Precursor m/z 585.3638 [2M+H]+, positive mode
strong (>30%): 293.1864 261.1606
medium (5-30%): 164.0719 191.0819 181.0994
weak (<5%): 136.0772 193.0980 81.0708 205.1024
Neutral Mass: 292.1787
Formula: C16H24N2O3
Rdbe: 6
Smiles: COC(C)(CNC(=O)c1cc(O)nc(C(C)C)c1)C1CC1
Instrument: Bruker timsTOF Pro 2
Collision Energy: 20/40/60 eV combined
Ccs: 260.7
